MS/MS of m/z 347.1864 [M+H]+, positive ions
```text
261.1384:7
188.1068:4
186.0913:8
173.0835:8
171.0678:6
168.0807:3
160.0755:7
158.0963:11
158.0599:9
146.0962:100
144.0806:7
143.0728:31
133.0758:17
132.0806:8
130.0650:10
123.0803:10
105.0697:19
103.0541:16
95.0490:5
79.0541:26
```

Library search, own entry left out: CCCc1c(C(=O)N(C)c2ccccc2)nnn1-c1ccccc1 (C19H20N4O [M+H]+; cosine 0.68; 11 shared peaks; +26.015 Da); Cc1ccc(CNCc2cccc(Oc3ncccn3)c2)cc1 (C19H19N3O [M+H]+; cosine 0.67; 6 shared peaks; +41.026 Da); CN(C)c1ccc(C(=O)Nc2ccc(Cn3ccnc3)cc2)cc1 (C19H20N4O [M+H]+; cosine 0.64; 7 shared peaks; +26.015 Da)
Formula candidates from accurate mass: C21H22N4O (-0.7 ppm), C12H28ClFN4O4 (+2.3 ppm), C11H28FN4O5P (+2.9 ppm), C16H22F4N4 (+3.1 ppm), C18H28F2O2S (+3.8 ppm); 23 CHNOPSFCl formulas within 5 ppm
Best-fit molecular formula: C21H22N4O
Fragmentation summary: 158.0599 C10H8NO+, 144.0806 C10H10N+, 143.0728 C10H9N+, 132.0806 C9H10N+, 130.0650 C9H8N+, 105.0697 C8H9+, 103.0541 C8H7+, 79.0541 C6H7+
Best-matching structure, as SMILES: CCc1ccc(-n2nnc(C(=O)N3CCCc4ccccc43)c2C)cc1
Instrument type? Orbitrap ID-X
CE: NCE 60
